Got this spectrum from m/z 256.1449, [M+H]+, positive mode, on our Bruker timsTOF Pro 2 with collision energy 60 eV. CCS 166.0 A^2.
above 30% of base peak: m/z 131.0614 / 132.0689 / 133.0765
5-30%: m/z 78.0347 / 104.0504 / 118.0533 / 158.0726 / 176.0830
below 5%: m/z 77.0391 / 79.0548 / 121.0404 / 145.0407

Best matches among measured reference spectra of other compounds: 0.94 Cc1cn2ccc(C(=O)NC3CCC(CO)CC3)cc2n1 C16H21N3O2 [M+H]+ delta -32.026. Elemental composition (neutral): C15H17N3O. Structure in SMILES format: Cc1cnc2cc(C(=O)NC3CC4CC4C3)ccn12.
